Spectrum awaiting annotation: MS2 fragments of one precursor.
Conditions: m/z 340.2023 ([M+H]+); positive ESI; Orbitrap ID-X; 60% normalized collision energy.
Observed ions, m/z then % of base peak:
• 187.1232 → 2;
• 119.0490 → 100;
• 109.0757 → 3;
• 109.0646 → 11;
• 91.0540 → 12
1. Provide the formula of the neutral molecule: C20H25N3O2
2. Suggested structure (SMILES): C(=O)(CCCCCNC(=O)c1ccc(C)cc1)Nc1ccccc1N
